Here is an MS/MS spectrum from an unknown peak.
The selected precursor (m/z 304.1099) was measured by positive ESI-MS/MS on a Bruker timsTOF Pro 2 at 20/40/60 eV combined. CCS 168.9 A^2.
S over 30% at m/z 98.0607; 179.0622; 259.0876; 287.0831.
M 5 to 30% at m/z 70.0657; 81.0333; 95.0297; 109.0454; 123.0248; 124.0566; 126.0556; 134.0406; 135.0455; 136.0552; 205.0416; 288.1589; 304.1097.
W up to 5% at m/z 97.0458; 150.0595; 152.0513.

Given [M+H]+, one obtains M = 304.1099 - 1.0073 = 303.1026 Da.
46 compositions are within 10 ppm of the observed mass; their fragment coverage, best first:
C15H14FN3O3 +2.3 ppm, 98%
C10H15ClFN7O +5.1 ppm, 98%
C8H11F2N9O2 +7.4 ppm, 98%
Tied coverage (C15H14FN3O3 / C8H11F2N9O2). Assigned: C15H14FN3O3 | +2.3 ppm | RDBE 10
Fragment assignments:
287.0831 C15H12FN2O3+, loss of ammonia (H3N)
259.0876 C14H12FN2O2+, loss of formamide (or NH3 + CO) (CH3NO)
179.0622 C9H8FN2O+, loss of C6H7NO2
98.0607 C5H8NO+, loss of C10H7FN2O2
95.0297 C6H4F+, loss of C9H11N3O3
Fragment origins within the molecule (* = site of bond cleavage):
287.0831 *C(=O)C1CCC1C(=O)Nc1cc(-c2cccc(F)c2)on1
259.0876 *C1CCC1C(=O)Nc1cc(-c2cccc(F)c2)on1
179.0622 *Nc1cc(-c2cccc(F)c2)on1
98.0607 *C1CCC1C(N)=O
Spectrum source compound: NC(=O)C1CCC1C(=O)Nc1cc(-c2cccc(F)c2)on1, C15H14FN3O3.
